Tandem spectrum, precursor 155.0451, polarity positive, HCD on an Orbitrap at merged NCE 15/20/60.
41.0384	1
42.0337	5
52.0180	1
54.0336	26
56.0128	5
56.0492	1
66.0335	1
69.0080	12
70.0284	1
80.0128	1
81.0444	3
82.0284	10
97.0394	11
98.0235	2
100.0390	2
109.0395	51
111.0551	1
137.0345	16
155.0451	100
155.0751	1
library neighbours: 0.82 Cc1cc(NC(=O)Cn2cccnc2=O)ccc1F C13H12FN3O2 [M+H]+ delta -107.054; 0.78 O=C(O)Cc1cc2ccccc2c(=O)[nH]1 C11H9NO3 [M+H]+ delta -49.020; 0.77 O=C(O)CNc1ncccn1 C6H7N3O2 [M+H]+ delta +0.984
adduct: [M+H]+
formula: C6H6N2O3
precursor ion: C6H7N2O3+
smiles: O=C(O)Cn1cccnc1=O
